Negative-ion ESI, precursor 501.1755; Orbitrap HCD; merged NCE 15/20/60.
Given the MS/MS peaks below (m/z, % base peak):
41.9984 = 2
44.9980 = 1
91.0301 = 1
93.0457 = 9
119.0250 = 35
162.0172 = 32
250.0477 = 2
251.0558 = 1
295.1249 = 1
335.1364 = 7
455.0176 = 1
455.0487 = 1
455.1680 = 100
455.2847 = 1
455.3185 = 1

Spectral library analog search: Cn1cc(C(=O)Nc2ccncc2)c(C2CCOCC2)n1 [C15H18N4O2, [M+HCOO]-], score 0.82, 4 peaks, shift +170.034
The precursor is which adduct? [M+HCOO]-
MONOISOTOPIC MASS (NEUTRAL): 456.1773
Empirical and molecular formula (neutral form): C24H23F3N4O2
Peak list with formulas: 455.1680 C24H22F3N4O2-, 162.0172 C6H3F3NO-, 119.0250 C6H3N2O-
Predicted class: Piperidines / Benzylpiperidines
Notes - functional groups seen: urea, benzene ring, pyridine, piperidine, trifluoromethyl
Best-matching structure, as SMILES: O=C(Nc1cccnc1)N1CCC(Cc2cccc(Oc3ccc(C(F)(F)F)cn3)c2)CC1
